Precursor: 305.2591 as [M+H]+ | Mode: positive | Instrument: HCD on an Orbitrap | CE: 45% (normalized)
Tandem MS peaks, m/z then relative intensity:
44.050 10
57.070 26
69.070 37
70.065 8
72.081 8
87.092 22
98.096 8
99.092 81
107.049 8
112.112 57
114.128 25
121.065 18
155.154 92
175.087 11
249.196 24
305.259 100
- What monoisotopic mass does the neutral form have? 304.2515
- Parent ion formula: C19H33N2O+
- Fragment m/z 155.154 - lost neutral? C10H14O
- Candidate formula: C19H32N2O
- Assigned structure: CC(C)(C)c1ccccc1OCCCCCN1CCNCC1
- Identify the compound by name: 2-tert-butylphenyl 5-(1-piperazinyl)pentyl ether
